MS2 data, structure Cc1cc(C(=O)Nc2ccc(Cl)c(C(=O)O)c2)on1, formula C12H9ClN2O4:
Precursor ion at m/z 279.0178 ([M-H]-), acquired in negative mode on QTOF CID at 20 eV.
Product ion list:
Ion m/z,rel_int
199.0517,1.00
151.9919,0.42
279.0187,0.23
195.9809,0.23
194.0009,0.09
Collision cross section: 161.1
